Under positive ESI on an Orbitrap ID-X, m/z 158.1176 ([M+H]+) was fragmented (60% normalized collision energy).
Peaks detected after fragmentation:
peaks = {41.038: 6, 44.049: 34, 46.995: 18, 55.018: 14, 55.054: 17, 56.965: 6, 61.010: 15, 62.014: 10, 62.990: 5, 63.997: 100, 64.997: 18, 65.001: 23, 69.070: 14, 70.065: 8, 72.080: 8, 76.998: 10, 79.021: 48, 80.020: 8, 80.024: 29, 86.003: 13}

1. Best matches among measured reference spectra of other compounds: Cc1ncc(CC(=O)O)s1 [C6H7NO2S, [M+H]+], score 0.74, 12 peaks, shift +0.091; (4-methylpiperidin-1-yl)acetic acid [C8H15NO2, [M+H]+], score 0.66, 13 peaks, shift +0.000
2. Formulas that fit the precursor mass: C8H15NO2 (+0.3 ppm)
3. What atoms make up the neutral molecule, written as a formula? C8H15NO2
4. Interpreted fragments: 55.054 C4H7+; 55.018 C3H3O+; 44.049 C2H6N+
5. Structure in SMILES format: CC1CCC(C(=O)O)C(C)N1
